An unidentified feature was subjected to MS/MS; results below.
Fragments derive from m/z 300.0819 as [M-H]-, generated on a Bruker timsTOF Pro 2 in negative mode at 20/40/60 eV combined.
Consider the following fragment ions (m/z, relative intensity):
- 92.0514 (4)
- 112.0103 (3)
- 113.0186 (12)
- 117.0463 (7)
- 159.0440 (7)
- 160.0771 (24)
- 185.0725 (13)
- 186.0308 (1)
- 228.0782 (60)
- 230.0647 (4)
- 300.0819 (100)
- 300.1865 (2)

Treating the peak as [M-H]- leaves a neutral of 300.0819 + 1.0073 = 301.0892 Da.
Searched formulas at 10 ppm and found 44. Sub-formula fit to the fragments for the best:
C15H15N3O2S +2.3 ppm, 100%
C10H16ClN7S +5.1 ppm, 100%
C8H12FN9OS +7.4 ppm, 100%
Fragment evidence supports C15H15N3O2S and C10H16ClN7S equally; accepted formula C15H15N3O2S at +2.3 ppm with RDBE 10.
Breaking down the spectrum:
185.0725 C11H9N2O-, loss of C4H5NOS
160.0771 C10H10NO-, loss of C5H4N2OS
159.0440 C10H7O2-, loss of C5H7N3S
117.0463 C7H5N2-, loss of C8H9NO2S
113.0186 C4H5N2S-, loss of C11H9NO2
Fragment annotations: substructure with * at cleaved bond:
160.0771 *c1ccc(NC(=O)C2CC2)cc1
113.0186 *Nc1ncc(C)s1
Hit: 4-cyclopropaneamido-N-(5-methyl-1,3-thiazol-2-yl)benzamide, C15H15N3O2S, Cc1cnc(NC(=O)c2ccc(NC(=O)C3CC3)cc2)s1
